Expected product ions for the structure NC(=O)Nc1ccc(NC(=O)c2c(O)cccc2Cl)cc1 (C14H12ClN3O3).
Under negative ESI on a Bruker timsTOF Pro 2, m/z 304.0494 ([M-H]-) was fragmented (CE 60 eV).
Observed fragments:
{"mz_values": [65.0027, 90.0333, 91.0188, 104.0387, 105.0457, 107.0623, 118.0281, 126.9952, 131.0612, 133.0399, 150.0669, 151.9906, 168.0747, 195.0537, 196.0637, 197.0484, 224.0584],
 "intensity_values": [3, 3, 100, 9, 25, 4, 5, 59, 3, 31, 3, 6, 3, 2, 5, 21, 24],
 "ann": ["", "C6H4N-", "C6H3O-", "C6H4N2-", "C6H5N2-", "C6H7N2-", "C7H4NO-", "C6H4ClO-", "", "C7H5N2O-", "C7H8N3O-", "C7H3ClNO-", "", "", "", "", ""]}
